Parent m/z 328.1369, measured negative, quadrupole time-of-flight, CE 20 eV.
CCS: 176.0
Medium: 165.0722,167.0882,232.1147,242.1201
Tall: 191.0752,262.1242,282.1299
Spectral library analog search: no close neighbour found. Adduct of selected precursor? [M+HCOO]-. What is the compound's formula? C15H19F2NO2. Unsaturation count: 6. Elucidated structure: CCCC(NC(=O)C1CCOC1)c1ccc(F)cc1F.
